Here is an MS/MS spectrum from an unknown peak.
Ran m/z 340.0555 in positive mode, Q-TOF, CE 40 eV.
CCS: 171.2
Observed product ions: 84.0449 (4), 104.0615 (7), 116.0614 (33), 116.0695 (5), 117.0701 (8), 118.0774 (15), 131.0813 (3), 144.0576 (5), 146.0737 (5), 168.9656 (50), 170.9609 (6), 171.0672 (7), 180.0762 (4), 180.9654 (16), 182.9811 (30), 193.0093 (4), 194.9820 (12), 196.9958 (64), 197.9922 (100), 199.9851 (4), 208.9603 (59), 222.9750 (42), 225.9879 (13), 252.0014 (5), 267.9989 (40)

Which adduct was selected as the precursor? [M+H]+. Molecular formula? C15H18BrNO3. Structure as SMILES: CCC(O)CN1C(=O)CC(C)(c2ccc(Br)cc2)C1=O.
